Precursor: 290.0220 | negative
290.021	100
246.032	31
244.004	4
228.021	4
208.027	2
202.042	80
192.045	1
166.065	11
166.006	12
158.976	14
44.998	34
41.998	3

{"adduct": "[M-H]-", "formula": "C14H10ClNO4", "fragments": "246.032 C13H9ClNO2-, 228.021 C13H7ClNO-, 202.042 C12H9ClN-, 166.065 C12H8N-, 44.998 CHO2-", "rdbe": "10", "name": "Lobenzarit", "smiles": "O=C(O)c1ccccc1Nc1cc(Cl)ccc1C(=O)O", "instrument": "Orbitrap ID-X", "collision_energy": "NCE 20/30/60 merged"}
